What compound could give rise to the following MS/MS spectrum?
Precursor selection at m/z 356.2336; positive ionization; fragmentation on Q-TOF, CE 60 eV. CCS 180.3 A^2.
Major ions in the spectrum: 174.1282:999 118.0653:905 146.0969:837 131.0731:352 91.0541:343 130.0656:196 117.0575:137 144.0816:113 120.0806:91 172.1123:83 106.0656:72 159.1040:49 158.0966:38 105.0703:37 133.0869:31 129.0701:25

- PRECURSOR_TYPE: [M+H]+
- From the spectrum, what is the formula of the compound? C21H29N3O2
- Please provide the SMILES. CN(Cc1ccccc1N1CCCCC1)C(=O)C1CC(=O)N(C2CC2)C1
- Best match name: 1-cyclopropyl-N-methyl-5-oxo-N-{[2-(piperidin-1-yl)phenyl]methyl}pyrrolidine-3-carboxamide
